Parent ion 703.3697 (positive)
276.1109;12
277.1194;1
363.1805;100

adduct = [2M+Na]+
formula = C19H24N4O2
fragments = 276.1109 C15H15N3NaO+
smiles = N(C)(C)C(=O)CC1(O)CCCN(c2cnc(-c3ccccc3)cn2)C1
instrument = Bruker timsTOF Pro 2
collision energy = 60 eV
ccs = 256.2
